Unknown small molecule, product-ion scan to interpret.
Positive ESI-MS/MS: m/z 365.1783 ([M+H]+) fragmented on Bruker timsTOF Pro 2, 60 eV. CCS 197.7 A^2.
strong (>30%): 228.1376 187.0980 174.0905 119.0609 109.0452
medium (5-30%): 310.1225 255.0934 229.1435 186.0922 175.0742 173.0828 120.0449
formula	C21H21FN4O
smiles	O=C(Cc1ccc(F)cc1)Nc1ccc(-c2nnc3n2CCCCC3)cc1
